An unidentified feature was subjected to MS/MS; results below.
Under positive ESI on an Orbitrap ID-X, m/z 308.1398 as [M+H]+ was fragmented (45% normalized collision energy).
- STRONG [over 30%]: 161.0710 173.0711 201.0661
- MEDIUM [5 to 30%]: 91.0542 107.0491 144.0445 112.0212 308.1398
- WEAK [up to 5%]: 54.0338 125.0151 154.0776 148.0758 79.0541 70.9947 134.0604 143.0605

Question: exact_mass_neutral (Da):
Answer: 307.1321
Question: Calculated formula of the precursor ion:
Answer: C18H18N3O2+
Question: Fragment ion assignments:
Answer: 201.0661 C11H9N2O2+; 173.0711 C10H9N2O+; 161.0710 C9H9N2O+
Question: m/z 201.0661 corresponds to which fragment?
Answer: C11H9N2O2+
Question: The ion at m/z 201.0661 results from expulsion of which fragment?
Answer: C7H9N
Question: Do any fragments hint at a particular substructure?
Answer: 91.0542 = benzyl/tropylium
Question: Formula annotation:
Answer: C18H17N3O2
Question: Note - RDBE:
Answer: 12
Question: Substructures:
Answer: amide, benzene ring, pyrimidine
Question: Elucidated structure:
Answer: Cc1nc(OCC(=O)NCc2ccccc2)c2ccccc2n1
